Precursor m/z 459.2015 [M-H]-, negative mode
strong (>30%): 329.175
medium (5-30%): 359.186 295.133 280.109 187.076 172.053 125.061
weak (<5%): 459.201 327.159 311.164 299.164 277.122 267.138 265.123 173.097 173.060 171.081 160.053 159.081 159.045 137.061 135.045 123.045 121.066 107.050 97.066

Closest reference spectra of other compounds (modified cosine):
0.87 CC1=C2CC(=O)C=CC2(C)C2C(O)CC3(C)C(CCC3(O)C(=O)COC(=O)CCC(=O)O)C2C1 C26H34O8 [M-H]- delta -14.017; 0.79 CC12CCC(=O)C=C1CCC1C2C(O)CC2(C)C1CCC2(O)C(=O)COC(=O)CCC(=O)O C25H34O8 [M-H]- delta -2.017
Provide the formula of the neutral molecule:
C25H32O8
Identify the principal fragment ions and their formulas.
329.175 C20H25O4-; 280.109 C18H16O3-; 125.061 C7H9O2-
What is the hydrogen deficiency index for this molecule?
10
Inferred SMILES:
CC12C=CC(=O)C=C1CCC1C2C(O)CC2(C)C1CCC2(O)C(=O)COC(=O)CCC(=O)O
Name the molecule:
Prednisolone hemisuccinate
Which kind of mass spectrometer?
Orbitrap ID-X
Collision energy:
stepped or merged NCE 15/20/60
